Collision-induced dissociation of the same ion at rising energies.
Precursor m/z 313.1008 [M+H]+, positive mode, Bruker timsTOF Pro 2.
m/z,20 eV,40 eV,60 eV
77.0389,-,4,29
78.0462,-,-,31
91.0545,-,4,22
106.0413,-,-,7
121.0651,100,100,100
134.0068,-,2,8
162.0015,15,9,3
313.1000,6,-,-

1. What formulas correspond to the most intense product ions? 162.0015 C8H4NOS+; 121.0651 C8H9O+; 91.0545 C7H7+; 78.0462 C6H6+; 77.0389 C6H5+
2. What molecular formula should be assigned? C17H16N2O2S
3. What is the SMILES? COc1ccc(CN(C)C(=O)c2ccc3ncsc3c2)cc1
4. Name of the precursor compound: N-[(4-methoxyphenyl)methyl]-N-methyl-1,3-benzothiazole-6-carboxamide
